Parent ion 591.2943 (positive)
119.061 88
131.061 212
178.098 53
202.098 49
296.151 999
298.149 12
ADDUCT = [2M+H]+
FORMULA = C16H17N5O
PRECURSOR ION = C32H35N10O2+
FRAGMENTS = 296.151 C16H18N5O+, 178.098 C9H12N3O+, 131.061 C8H7N2+, 119.061 C7H7N2+
SMILES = C(=O)(c1ccnc(NCc2cnc3ccccn23)c1)N(C)C
INSTRUMENT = Bruker timsTOF Pro 2
COLLISION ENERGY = 20/40/60 eV combined
CCS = 230.4
